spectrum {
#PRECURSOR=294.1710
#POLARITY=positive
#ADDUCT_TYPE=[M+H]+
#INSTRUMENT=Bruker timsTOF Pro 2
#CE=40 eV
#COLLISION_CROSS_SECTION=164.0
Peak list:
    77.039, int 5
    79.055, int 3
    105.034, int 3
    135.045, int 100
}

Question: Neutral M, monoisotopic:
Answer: 293.1627
Question: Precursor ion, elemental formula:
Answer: C16H24NO4+
Question: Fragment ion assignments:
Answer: 135.045 C8H7O2+, 77.039 C6H5+
Question: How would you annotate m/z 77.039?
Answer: C6H5+
Question: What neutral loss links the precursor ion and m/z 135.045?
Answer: C8H17NO2
Question: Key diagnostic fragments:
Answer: 135.045 = methylenedioxybenzyl or methoxybenzoyl; 77.039 = phenyl
Question: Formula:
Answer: C16H23NO4
Question: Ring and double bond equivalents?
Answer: 6
Question: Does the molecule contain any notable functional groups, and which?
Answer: alcohol, tertiary amine, benzene ring, piperidine
Question: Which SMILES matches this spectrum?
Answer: C1Oc2ccc(COCC(O)CN3CCCCC3)cc2O1
Question: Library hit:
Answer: 1-[(1,3-dioxaindan-5-yl)methoxy]-3-(piperidin-1-yl)propan-2-ol
